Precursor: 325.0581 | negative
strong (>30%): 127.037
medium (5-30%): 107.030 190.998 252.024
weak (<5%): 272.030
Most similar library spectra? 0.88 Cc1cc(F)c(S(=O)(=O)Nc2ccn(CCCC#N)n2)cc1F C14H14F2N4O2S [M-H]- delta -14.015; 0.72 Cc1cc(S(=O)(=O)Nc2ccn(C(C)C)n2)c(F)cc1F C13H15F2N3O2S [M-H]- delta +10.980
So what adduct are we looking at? [M-H]-
Neutral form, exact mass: 326.0649
Formulas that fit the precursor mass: C8H15F5N4S2 (-1.4 ppm), C13H12F2N4O2S (+1.5 ppm), C7H18Cl2F2N6S (-1.5 ppm), C10H10F4N4O4 (+4.8 ppm), C9H12F2N4O7 (-6.2 ppm); 92 CHNOPSFCl formulas within 10 ppm
Formula: C13H12F2N4O2S
Annotate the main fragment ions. 252.024 C10H7FN3O2S-; 190.998 C7H5F2O2S-; 127.037 C7H5F2-; 107.030 C7H4F-
Annotation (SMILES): Cc1cc(F)c(S(=O)(=O)Nc2ccn(CCC#N)n2)cc1F
MS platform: Bruker timsTOF Pro 2
Energy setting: 40 eV
CCS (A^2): 171.4
